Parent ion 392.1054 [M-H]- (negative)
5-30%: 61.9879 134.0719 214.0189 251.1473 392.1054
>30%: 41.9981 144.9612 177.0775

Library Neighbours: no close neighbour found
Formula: C18H21Cl2N5O
Fragments: 214.0189 C10H10Cl2N-, 177.0775 C8H9N4O-, 144.9612 C6H3Cl2-, 134.0719 C7H8N3-, 41.9981 CNO-
Groups: urea, benzene ring, pyrrolidine, aryl chloride
Smiles: Cc1nc2n(n1)CC(NC(=O)N1CCCC1c1ccc(Cl)c(Cl)c1)CC2
Instrument: Orbitrap ID-X
Collision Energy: NCE 30%
